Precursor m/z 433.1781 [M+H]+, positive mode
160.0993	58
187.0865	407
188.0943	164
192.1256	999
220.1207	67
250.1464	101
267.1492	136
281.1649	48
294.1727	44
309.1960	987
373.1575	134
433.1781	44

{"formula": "C22H28N2O5S", "rdbe": "10", "groups": "amide; methoxy; aniline nitrogen; sulfonamide; benzene ring", "smiles": "CCCOc1ccc(S(=O)(=O)Nc2ccc3c(c2)N(C(=O)COC)CCC3)cc1C", "instrument": "Orbitrap ID-X", "collision_energy": "NCE 30%"}
